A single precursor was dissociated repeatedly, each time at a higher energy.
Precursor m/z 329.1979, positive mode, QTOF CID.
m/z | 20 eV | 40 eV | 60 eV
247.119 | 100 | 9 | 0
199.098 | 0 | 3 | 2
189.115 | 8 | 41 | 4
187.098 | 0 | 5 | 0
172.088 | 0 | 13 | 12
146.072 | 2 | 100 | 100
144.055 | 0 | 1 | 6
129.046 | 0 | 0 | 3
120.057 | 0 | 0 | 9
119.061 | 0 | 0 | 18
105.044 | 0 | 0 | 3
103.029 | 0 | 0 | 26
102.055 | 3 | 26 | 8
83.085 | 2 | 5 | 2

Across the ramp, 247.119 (C12H15N4O2+) is the base peak at the low end and 146.072 (C8H8N3+) at the high end.
adduct	[M+H]+
formula	C18H24N4O2
smiles	N#Cc1ccc(N2CCN(C(=O)COC3CCCCC3)CC2)nc1
